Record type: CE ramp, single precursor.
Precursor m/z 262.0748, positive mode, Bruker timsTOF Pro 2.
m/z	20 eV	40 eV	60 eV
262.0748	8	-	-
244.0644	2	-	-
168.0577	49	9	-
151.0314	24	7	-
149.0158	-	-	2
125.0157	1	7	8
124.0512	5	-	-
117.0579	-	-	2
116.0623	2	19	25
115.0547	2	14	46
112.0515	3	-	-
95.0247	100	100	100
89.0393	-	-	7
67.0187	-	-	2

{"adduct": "[M+H]+", "fragments": "168.0577 C9H11ClN+; 151.0314 C9H8Cl+; 116.0623 C9H8+; 115.0547 C9H7+; 95.0247 C4H3N2O+", "formula": "C13H12ClN3O", "name": "N-[(1R,2S)-2-(3-chlorophenyl)cyclopropyl]-1H-pyrazole-3-carboxamide", "smiles": "c1c(Cl)cccc1C1CC1NC(=O)c1cc[nH]n1"}
